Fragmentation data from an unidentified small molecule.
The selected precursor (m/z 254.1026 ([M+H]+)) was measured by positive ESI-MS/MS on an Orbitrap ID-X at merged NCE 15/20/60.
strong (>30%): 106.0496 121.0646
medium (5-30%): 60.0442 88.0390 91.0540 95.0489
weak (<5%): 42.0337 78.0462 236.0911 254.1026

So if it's [M+H]+, the molecule itself is 254.1026 - 1.0073 = 253.0953 Da.
7 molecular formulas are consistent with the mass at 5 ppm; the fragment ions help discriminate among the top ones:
C12H15NO5 +1.2 ppm, 100%
C13H11N5O -4.1 ppm, 57%
C7H16ClN5O3 +4.6 ppm, 92%
Fragments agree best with C12H15NO5, which has 6 rings plus double bonds and a +1.2 ppm error.
Proposed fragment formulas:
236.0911 C12H14NO4+, loss of water (H2O)
121.0646 C8H9O+, loss of C4H7NO4; methoxybenzyl
106.0496 C3H8NO3+, loss of C9H8O2
95.0489 C6H7O+, loss of C6H9NO4
91.0540 C7H7+, loss of C5H9NO5; benzyl/tropylium
88.0390 C3H6NO2+, loss of C9H10O3
78.0462 C6H6+, loss of C6H10NO5
60.0442 C2H6NO+, loss of C10H10O4
42.0337 C2H4N+, loss of C10H12O5
Structural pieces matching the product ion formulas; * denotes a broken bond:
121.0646 *Cc1ccc(OC)cc1
106.0496 *NC(CO)C(=O)O
95.0489 *Oc1ccc(*)cc1
91.0540 *Cc1ccc(*)cc1
Assigned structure COc1ccc(CC(=O)NC(CO)C(=O)O)cc1; molecular formula C12H15NO5.
